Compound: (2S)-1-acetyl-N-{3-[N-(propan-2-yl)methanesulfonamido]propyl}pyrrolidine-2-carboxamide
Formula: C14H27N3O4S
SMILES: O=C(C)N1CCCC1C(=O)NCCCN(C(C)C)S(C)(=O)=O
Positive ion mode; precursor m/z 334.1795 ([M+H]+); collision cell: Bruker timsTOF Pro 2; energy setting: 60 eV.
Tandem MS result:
peak_mz	relative abundance	Annotation
68.050	2	C4H6N+
70.066	100	C4H8N+
108.012	9	C2H6NO2S+
112.077	15	C6H10NO+
136.044	3	C4H10NO2S+
